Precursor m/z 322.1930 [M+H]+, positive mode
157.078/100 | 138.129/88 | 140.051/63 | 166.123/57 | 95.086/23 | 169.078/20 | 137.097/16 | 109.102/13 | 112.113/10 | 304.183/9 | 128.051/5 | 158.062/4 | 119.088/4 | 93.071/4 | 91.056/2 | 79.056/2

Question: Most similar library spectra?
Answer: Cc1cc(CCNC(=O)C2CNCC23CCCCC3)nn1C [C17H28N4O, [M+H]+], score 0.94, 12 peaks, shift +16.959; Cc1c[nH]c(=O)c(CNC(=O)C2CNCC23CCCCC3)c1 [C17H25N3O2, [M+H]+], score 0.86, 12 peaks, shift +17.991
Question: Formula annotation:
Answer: C17H24FN3O2
Question: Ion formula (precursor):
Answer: C17H25FN3O2+
Question: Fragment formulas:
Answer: 169.078 C8H10FN2O+, 157.078 C7H10FN2O+, 140.051 C7H7FNO+, 138.129 C9H16N+, 95.086 C7H11+
Question: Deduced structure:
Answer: COc1ccnc(CNC(=O)C2CNCC23CCCCC3)c1F
Question: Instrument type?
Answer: Bruker timsTOF Pro 2
Question: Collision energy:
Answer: 40 eV
Question: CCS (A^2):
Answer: 180.8
